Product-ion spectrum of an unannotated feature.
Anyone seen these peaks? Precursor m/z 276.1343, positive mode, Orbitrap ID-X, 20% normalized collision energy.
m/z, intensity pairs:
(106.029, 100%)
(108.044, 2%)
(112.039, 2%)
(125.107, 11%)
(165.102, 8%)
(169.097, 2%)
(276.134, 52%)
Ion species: [M+H]+. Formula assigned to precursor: C14H18N3O3+. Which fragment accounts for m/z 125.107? C7H13N2+. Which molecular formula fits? C14H17N3O3. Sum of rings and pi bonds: 8. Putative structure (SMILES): C(=O)(c1cccnc1)N(CCC)C1CC(=O)N(C)C1=O.
